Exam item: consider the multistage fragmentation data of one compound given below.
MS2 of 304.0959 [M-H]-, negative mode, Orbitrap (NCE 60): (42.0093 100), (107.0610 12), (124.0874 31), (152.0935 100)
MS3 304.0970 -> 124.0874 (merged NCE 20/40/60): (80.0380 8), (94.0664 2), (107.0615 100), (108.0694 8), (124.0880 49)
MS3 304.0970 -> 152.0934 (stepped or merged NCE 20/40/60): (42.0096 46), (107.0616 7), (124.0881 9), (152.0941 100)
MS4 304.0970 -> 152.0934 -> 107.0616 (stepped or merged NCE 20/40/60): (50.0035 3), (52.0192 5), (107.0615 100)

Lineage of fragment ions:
C14H15ClN5O- -(C8H5ClN2O)-> C6H10N3-
C14H15ClN5O- -(C8H5ClO)-> C6H10N5- -(H3N3)-> C6H7N2-
formula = C14H16ClN5O
smiles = O=C(Cc1cccc(Cl)c1)N1CCCC(c2nn[nH]n2)C1
